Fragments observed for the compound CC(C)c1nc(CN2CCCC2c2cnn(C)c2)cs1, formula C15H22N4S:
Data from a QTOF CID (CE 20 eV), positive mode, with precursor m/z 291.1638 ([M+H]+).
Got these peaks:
Large [>30%]: [135.092 [C8H11N2+],140.053 [C7H10NS+],209.111 [C11H17N2S+],291.164 [C15H23N4S+]]
Medium [5-30%]: [211.108,274.138 [C15H20N3S+]]
Small [<5%]: [133.076 [C8H9N2+],150.103 [C8H12N3+],157.080 [C7H13N2S+],222.107]
CCS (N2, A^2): 168.9
